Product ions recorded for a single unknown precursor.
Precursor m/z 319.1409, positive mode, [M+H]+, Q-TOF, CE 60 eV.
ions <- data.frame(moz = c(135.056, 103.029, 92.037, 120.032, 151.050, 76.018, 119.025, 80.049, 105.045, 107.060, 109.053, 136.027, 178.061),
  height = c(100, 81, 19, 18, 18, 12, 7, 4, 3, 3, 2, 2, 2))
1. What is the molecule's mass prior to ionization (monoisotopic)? 318.1328
2. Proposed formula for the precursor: C15H19N4O4+
3. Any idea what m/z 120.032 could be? C6H4N2O+
4. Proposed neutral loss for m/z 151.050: C8H12N2O2
5. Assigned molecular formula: C15H18N4O4
6. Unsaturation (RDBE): 9
7. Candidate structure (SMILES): COc1cc(-c2noc(CN3CCCCC(O)C3=O)n2)ccn1
8. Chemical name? 3-hydroxy-1-{[3-(2-methoxypyridin-4-yl)-1,2,4-oxadiazol-5-yl]methyl}azepan-2-one
